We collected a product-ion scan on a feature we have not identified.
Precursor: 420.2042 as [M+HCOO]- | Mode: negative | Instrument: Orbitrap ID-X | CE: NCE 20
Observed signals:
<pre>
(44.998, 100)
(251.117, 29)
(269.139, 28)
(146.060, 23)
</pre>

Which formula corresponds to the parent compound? C22H25N5O
Translate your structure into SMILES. Cc1cc(C)nc(NC(Cc2ccccc2)C(=O)NCCc2ccncc2)n1
